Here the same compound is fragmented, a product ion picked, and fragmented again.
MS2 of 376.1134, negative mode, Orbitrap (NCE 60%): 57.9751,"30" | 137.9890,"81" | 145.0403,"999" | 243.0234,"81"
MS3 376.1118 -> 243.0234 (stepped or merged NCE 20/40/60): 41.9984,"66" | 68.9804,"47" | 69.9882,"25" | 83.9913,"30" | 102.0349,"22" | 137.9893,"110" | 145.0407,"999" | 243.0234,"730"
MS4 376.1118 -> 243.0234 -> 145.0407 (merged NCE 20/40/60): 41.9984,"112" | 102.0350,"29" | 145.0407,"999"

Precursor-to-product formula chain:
C21H18N3O2S- -(C9H11N)-> C12H7N2O2S-
Fragmented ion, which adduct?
[M-H]-
Which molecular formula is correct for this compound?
C21H19N3O2S
Tentative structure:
O=C(Nc1nc(CC(=O)N2CCCc3ccccc32)cs1)c1ccccc1
